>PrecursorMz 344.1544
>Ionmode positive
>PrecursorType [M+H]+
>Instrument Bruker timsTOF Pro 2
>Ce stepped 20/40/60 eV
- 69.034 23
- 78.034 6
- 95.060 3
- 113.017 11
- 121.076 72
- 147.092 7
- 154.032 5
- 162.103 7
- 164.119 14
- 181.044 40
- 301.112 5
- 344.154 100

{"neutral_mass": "343.1467", "formula": "C17H21N5OS", "fragments": "181.044 C8H9N2OS+, 121.076 C7H9N2+, 69.034 C4H5O+", "rdbe": "10", "smiles": "O=C(Nc1nc(CN2CCN(c3ccccn3)CC2)cs1)C1CC1", "name": "N-(4-{[4-(pyridin-2-yl)piperazin-1-yl]methyl}-1,3-thiazol-2-yl)cyclopropanecarboxamide"}
